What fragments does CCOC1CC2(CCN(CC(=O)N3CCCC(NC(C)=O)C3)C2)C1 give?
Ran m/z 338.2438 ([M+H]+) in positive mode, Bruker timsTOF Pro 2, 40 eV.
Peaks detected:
abundant: 168.1387 [C10H18NO+]. less abundant: 93.0701 [C7H9+]; 122.0968 [C8H12N+]; 124.1124 [C8H14N+]. low abundance: 77.0387 [C6H5+]; 91.0542 [C7H7+].
